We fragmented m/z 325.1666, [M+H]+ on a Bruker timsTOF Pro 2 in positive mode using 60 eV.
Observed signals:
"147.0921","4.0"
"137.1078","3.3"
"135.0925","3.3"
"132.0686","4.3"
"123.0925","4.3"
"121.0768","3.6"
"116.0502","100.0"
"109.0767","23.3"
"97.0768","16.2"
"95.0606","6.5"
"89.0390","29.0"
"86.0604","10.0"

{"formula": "C18H20N4O2", "smiles": "Cc1c(C2OCCC2NC(=O)Cc2ccc(C#N)cc2)cnn1C"}
